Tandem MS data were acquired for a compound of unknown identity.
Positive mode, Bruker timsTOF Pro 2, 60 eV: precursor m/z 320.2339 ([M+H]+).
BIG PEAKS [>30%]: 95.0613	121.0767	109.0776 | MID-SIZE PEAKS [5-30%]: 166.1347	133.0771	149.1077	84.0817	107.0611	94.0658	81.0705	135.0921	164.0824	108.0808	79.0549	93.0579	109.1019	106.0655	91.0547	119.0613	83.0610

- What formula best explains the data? C18H29N3O2
- Propose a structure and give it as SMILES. CC(C)C1OCCCC1C(=O)N1CCC(c2ccnn2C)CC1
